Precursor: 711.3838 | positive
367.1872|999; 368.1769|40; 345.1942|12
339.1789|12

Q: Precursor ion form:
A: [2M+Na]+
Q: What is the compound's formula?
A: C17H24N6O2
Q: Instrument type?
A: Bruker timsTOF Pro 2
Q: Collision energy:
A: 20 eV
Q: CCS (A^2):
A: 245.0
